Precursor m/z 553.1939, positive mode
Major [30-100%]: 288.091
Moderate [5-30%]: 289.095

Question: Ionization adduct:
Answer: [2M+Na]+
Question: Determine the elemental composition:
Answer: C13H13F2N3O
Question: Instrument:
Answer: Bruker timsTOF Pro 2
Question: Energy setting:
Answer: stepped 20/40/60 eV
Question: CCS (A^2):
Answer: 228.4
